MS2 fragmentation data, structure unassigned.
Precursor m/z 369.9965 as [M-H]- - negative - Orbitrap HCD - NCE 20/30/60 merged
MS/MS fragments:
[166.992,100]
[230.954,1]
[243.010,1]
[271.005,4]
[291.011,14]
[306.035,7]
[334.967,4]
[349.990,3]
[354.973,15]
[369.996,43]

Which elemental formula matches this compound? C13H7F6NO3S. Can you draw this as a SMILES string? COc1ccc(NS(=O)(=O)c2c(F)c(F)c(F)c(F)c2F)cc1F. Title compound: Batabulin.
